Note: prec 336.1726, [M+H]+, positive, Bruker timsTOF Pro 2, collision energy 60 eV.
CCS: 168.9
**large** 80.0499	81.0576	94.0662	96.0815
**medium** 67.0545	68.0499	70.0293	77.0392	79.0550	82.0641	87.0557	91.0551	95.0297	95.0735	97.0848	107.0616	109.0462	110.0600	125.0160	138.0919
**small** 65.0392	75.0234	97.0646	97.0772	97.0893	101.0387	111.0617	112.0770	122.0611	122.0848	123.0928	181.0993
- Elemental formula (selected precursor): C17H23FN3O3+
- Molecular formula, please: C17H22FN3O3
- Double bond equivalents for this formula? 8
- SMILES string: Cc1noc(C)c1CC(C)NC(=O)NCCOc1cccc(F)c1
